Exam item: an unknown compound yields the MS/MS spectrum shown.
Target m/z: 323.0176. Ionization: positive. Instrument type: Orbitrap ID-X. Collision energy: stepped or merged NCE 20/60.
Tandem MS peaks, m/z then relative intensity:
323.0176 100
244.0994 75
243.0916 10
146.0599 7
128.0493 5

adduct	[M+H]+
formula	C17H11BrN2
smiles	Brc1ccc(-c2cn3c(ccc4ccccc43)n2)cc1
